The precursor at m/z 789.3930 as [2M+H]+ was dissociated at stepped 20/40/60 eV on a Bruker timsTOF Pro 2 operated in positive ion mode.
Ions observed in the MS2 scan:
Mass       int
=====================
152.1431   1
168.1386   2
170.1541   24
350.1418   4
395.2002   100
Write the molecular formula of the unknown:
C20H30N2O4S
Number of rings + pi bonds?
7
2D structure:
CCNS(=O)(=O)c1ccc(CC(=O)N2CCC(C3CCCOC3)CC2)cc1
Identified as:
N-ethyl-4-{2-[4-(oxan-3-yl)piperidin-1-yl]-2-oxoethyl}benzene-1-sulfonamide
